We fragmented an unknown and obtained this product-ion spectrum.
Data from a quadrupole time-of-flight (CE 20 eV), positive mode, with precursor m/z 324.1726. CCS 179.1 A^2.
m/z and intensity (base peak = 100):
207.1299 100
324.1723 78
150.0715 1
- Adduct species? [M+H]+
- Give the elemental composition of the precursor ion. C16H23FN3O3+
- Top-ranked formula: C16H22FN3O3
- Functional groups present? carboxylic acid; amide; tertiary amine; aniline nitrogen; benzene ring; piperazine; aryl fluoride
- SMILES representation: CC(NC(=O)C(C)N1CCN(c2ccc(F)cc2)CC1)C(=O)O
